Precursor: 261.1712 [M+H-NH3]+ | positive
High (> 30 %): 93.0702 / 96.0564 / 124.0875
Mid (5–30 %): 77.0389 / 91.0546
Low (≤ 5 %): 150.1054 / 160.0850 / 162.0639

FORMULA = C14H23N5O
SMILES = CCn1nc(C)c(CNC(=O)C2CC3CC(N)C3C2)n1
INSTRUMENT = Bruker timsTOF Pro 2
COLLISION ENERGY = 40 eV
CCS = 164.0
